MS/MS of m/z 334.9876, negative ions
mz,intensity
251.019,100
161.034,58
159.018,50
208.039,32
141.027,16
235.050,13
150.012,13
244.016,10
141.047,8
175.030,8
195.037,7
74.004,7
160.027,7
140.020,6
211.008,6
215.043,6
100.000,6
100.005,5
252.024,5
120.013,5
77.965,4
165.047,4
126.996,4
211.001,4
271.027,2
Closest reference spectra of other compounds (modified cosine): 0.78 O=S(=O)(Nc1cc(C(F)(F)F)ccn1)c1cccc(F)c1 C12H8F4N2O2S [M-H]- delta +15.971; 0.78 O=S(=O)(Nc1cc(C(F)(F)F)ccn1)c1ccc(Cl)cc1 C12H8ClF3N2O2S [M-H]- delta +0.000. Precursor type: [M-H]-. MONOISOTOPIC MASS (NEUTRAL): 335.9947. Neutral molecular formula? C12H8ClF3N2O2S. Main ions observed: 161.034 C6H4F3N2-, 159.018 C6H2F3N2-, 141.027 C6H3F2N2-. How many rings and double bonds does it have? 8. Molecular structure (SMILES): O=S(=O)(Nc1cc(C(F)(F)F)ccn1)c1ccccc1Cl. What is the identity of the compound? 2-chloro-N-[4-(trifluoromethyl)pyridin-2-yl]benzene-1-sulfonamide. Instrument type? Bruker timsTOF Pro 2. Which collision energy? 40 eV. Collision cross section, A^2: 162.6.
